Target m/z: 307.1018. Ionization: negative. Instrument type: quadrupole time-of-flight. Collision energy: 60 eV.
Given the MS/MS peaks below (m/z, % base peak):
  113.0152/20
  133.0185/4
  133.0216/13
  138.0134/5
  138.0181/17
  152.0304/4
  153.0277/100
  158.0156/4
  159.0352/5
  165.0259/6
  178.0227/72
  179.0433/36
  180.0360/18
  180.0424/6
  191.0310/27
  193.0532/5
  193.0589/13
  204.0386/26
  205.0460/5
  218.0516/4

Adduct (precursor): [M-H]-
Assigned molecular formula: C14H14F2N4O2
2D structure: COC(=O)N1CCC(Nc2ncnc3cc(F)c(F)cc23)C1
